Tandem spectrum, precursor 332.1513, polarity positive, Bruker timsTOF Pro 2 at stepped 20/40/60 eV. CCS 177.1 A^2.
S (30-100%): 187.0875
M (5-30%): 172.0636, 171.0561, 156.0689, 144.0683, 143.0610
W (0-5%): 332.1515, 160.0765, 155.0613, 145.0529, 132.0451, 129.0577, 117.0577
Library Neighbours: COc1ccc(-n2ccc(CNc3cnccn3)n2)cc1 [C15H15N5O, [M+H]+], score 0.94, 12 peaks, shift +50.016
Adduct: [M+H]+
Neutral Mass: 331.1433
Formula: C19H17N5O
Fragments: 187.0875 C11H11N2O+; 171.0561 C10H7N2O+; 156.0689 C10H8N2+; 144.0683 C9H8N2+; 143.0610 C9H7N2+
Smiles: COc1ccc(-n2ccc(CNc3cnc4ccccc4n3)n2)cc1
